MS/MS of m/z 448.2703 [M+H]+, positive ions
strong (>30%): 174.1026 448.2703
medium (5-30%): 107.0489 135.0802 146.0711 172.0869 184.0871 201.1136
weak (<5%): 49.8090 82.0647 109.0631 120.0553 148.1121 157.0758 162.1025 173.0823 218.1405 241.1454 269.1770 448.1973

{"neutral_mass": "447.2634", "formula": "C26H33N5O2", "precursor_ion": "C26H34N5O2+", "rdbe": "13", "class": "Benzenoids / Benzene and substituted derivatives", "groups": "amide; benzene ring; pyridine; piperidine", "smiles": "c1cnc2c(c1)NC1(CCN(C(=O)Cc3ccc(OCC)cc3)CC1)C(NC1CCCC1)=N2", "name": "1-[3'-(CYCLOPENTYLAMINO)-1'H-SPIRO[PIPERIDINE-4,2'-PYRIDO[2,3-B]PYRAZIN]-1-YL]-2-(4-ETHOXYPHENYL)ETHAN-1-ONE", "instrument": "Orbitrap ID-X", "collision_energy": "stepped or merged NCE 20/60"}
